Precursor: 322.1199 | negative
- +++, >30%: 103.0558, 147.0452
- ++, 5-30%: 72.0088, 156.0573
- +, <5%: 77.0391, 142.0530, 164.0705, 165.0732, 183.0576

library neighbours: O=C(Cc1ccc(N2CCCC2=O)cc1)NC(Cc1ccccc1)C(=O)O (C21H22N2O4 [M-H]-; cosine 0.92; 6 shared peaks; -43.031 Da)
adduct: [M-H]-
neutral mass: 323.1270
formula: C18H17N3O3
precursor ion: C18H16N3O3-
fragments: 164.0705 C9H10NO2-; 156.0573 C9H6N3-; 147.0452 C9H7O2-; 103.0558 C8H7-; 77.0391 C6H5-; 72.0088 C2H2NO2-
smiles: O=C(Cc1cn2ccccc2n1)NC(Cc1ccccc1)C(=O)O
instrument: Bruker timsTOF Pro 2
collision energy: 60 eV
ccs: 178.6
